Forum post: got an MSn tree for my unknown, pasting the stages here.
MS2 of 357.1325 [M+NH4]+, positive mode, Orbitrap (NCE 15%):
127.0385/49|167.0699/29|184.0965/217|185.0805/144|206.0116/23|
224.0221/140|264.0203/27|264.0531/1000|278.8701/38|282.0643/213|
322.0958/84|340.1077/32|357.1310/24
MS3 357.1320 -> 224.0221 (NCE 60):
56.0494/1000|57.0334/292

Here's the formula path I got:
C12H25N2O8S+ -(C6H15NO2)-> C6H10NO6S+
- Neutral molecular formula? C12H21NO8S
- What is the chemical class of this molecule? Organoheterocyclic compounds > Dioxolopyrans
- State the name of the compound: topiramate
- Propose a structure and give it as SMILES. CC1(C)OC2COC3(COS(N)(=O)=O)OC(C)(C)OC3C2O1
